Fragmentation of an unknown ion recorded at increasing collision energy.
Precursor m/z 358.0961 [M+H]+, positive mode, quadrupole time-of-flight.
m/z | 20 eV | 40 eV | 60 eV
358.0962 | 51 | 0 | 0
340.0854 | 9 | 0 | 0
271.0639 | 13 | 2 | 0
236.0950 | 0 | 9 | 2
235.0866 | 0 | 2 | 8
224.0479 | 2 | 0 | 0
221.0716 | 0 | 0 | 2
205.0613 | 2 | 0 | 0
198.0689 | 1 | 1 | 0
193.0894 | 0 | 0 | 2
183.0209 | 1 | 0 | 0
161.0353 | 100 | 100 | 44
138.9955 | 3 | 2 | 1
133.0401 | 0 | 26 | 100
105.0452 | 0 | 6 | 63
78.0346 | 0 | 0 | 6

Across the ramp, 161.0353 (C8H5N2O2+) is the base peak at the low end and 133.0401 (C7H5N2O+) at the high end.
Fragments: 161.0353 C8H5N2O2+, 133.0401 C7H5N2O+, 105.0452 C6H5N2+
Formula: C18H16ClN3O3
Smiles: O=C(c1ccc2[nH]c(=O)[nH]c2c1)N1CCOC(c2ccc(Cl)cc2)C1
